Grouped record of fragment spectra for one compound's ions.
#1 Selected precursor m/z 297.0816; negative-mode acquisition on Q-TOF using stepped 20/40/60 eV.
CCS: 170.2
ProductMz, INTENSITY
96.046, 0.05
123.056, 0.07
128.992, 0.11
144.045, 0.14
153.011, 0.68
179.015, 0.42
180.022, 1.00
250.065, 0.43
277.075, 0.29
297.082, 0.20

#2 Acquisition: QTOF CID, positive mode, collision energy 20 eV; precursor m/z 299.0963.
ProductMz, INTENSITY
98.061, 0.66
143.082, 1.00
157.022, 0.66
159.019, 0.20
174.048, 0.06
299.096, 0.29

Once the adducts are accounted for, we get 298.0889 from 297.0816 as [M-H]-; 298.0890 from 299.0963 as [M+H]+.
1. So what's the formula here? C14H16ClFN2O2
2. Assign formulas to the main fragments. from the [M+H]+ precursor, 174.048 C8H10ClFN+; 157.022 C8H7ClF+; 143.082 C6H11N2O2+; 98.061 C5H8NO+
3. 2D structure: C1CCC(=O)NC1C(=O)NC(C)c1cc(Cl)ccc1F
